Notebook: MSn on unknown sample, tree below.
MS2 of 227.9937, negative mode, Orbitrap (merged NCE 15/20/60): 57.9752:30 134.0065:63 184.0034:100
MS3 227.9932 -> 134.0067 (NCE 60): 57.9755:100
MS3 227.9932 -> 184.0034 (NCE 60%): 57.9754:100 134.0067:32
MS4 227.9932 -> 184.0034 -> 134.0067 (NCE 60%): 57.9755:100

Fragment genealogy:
C9H4F2NO2S- -(C2F2O2)-> C7H4NS-
C9H4F2NO2S- -(CO2)-> C8H4F2NS- -(CF2)-> C7H4NS-
So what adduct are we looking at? [M-H]-
Assigned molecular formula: C9H5F2NO2S
Propose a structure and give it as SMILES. O=C(O)C(F)(F)c1nc2ccccc2s1
